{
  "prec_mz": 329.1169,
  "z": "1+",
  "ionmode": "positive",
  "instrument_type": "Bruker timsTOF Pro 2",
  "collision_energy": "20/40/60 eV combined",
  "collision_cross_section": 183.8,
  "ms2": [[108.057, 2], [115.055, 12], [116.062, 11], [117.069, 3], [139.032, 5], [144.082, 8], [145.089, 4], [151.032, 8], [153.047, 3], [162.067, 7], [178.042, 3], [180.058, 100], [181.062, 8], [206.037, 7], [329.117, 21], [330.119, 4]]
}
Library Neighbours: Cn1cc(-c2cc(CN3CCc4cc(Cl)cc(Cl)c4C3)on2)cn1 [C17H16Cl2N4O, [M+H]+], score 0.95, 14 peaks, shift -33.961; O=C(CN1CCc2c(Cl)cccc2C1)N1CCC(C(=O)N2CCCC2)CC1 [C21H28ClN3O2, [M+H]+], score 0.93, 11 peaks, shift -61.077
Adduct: [M+H]+
Formula: C17H17ClN4O
Precursor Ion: C17H18ClN4O+
Fragments: 180.058 C10H11ClN+, 178.042 C10H9ClN+, 151.032 C9H8Cl+, 145.089 C10H11N+, 144.082 C10H10N+, 139.032 C8H8Cl+, 116.062 C9H8+, 115.055 C9H7+
Groups: tertiary amine, benzene ring, pyrazole, aryl chloride
Smiles: Cn1cc(-c2cc(CN3CCc4c(Cl)cccc4C3)on2)cn1
